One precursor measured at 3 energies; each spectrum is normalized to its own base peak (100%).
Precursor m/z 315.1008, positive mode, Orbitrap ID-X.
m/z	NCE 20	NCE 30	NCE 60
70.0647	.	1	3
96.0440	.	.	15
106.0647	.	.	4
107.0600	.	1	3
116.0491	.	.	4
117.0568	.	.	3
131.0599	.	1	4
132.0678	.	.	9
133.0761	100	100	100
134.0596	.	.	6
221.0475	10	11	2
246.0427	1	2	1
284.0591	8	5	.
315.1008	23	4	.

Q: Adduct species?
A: [M+H]+
Q: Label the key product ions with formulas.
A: 221.0475 C11H10ClN2O+, 133.0761 C8H9N2+
Q: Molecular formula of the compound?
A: C16H15ClN4O
Q: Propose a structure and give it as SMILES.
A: CN(c1nc2ccc(Cl)cc2o1)C1CN(c2ccccn2)C1
